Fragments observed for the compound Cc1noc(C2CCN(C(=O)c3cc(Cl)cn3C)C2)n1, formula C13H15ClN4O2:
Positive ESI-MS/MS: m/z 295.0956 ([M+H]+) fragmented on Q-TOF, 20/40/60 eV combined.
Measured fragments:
faint (0-5%) at m/z 79.0423, 295.0967.
moderate (5-30%) at m/z 78.0347, 87.0003, 114.0109, 180.0777.
intense (30-100%) at m/z 142.0062.
